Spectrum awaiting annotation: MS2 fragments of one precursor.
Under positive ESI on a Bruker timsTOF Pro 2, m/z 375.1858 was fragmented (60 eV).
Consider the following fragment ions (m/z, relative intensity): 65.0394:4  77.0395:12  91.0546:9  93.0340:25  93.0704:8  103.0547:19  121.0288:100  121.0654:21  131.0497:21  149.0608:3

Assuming [M+H]+, subtracting the adduct gives 375.1858 - 1.0073 = 374.1785 Da for the neutral.
78 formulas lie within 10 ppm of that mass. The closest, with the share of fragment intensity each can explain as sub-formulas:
C12H26N10S2 +0.5 ppm, 100%
C19H26N4O2S +2.3 ppm, 100%
C11H22N10O5 +2.8 ppm, 100%
C16H25ClF2N6 -3.2 ppm, 100%
C14H27ClN8S +4.6 ppm, 100%
Although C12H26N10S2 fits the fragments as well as C19H26N4O2S does, the formula is C19H26N4O2S (+2.3 ppm, RDBE 9).
Interpretation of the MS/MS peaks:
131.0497 C9H7O+, loss of C10H20N4OS
121.0654 C8H9O+, loss of C11H18N4OS
121.0288 C7H5O2+, loss of C12H22N4S
103.0547 C8H7+, loss of C11H20N4O2S
93.0340 C6H5O+, loss of C13H22N4OS
91.0546 C7H7+, loss of C12H20N4O2S
77.0395 C6H5+, loss of C13H22N4O2S; phenyl
Interpreted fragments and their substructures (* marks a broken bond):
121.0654 *c1ccccc1OCC
121.0288 *Oc1ccccc1C(*)=O
93.0340 *Oc1ccccc1*
77.0395 *c1ccccc1*
The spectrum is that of 1-(5-tert-butyl-1,3,4-thiadiazol-2-yl)-4-(2-ethoxybenzoyl)piperazine, C19H26N4O2S, SMILES CCOc1ccccc1C(=O)N1CCN(c2nnc(C(C)(C)C)s2)CC1.
